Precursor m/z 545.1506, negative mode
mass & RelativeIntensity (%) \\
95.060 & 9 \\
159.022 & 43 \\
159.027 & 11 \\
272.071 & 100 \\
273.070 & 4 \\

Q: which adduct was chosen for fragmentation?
[2M-H]-
Elemental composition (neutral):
C10H15N3O4S
Which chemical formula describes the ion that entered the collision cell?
C20H29N6O8S2-
Peak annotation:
272.071 C10H14N3O4S-, 159.022 C5H7N2O2S-, 95.060 C5H7N2-
Q: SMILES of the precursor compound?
CCn1cc(S(=O)(=O)N2CCCC2C(=O)O)cn1
What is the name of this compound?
1-[(1-ethyl-1H-pyrazol-4-yl)sulfonyl]pyrrolidine-2-carboxylic acid
MS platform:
Bruker timsTOF Pro 2
Which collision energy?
20/40/60 eV combined
CCS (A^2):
213.4
